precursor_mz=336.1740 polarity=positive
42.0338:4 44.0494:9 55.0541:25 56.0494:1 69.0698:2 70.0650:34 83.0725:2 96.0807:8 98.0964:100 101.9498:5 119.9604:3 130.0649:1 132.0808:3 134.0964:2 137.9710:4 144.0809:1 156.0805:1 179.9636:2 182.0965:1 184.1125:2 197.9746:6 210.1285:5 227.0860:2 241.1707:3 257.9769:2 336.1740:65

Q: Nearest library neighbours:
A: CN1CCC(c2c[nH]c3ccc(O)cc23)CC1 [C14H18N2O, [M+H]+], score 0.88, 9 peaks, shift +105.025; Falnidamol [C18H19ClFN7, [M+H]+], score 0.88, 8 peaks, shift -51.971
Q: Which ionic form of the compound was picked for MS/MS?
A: [M+H]+
Q: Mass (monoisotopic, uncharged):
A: 335.1667
Q: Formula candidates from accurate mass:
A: C17H25N3O2S (-0.1 ppm), C15H19F2N7 (-0.8 ppm), C12H20F3N7O (-4.2 ppm); 16 CHNOPSFCl formulas within 5 ppm
Q: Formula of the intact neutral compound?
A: C17H25N3O2S
Q: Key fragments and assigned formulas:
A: 98.0964 C6H12N+, 96.0807 C6H10N+, 70.0650 C4H8N+, 55.0541 C4H7+, 44.0494 C2H6N+
Q: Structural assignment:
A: CNS(=O)(=O)CCc1ccc2[nH]cc(C3CCN(C)CC3)c2c1
Q: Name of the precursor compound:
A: naratriptan
Q: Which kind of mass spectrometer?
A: Orbitrap ID-X
Q: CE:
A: merged NCE 20/45/60
